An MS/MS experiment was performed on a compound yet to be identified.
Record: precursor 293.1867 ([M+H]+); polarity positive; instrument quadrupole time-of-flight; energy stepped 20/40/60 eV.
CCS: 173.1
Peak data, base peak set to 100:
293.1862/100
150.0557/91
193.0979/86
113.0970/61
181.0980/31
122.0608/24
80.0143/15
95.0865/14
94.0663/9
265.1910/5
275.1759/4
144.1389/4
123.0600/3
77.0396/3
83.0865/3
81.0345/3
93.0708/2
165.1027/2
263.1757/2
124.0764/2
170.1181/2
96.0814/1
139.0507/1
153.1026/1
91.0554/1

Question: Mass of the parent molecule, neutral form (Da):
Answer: 292.1787
Question: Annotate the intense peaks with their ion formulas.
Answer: 193.0979 C10H13N2O2+, 181.0980 C9H13N2O2+, 150.0557 C8H8NO2+, 122.0608 C7H8NO+, 113.0970 C7H13O+
Question: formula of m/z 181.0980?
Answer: C9H13N2O2+
Question: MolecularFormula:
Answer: C16H24N2O3
Question: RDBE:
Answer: 6
Question: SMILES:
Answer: O=C(c1onc2c1CCCC2)N(C)CCC1CCOCC1
